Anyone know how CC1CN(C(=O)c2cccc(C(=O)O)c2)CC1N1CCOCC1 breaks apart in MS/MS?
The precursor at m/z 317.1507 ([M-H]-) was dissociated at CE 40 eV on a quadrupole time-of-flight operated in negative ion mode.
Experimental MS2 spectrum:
(120.0453,40) (C7H6NO-)
(132.0437,6)
(144.0511,5)
(146.0586,4)
(159.0782,4)
(186.0935,15) (C12H12NO-)
(187.0850,6)
(273.1608,100) (C16H21N2O2-)
